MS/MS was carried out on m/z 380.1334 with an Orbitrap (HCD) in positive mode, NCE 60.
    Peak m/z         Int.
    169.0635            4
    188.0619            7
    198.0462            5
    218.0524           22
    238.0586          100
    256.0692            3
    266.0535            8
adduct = [M+H]+
formula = C17H16F3N5O2
fragments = 266.0535 C12H7F3N3O+, 238.0586 C11H7F3N3+, 218.0524 C11H6F2N3+
smiles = O=C1CC(CNC(=O)c2cccc(Nc3nccc(C(F)(F)F)n3)c2)CN1
name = N-[(5-oxopyrrolidin-3-yl)methyl]-3-{[4-(trifluoromethyl)pyrimidin-2-yl]amino}benzamide
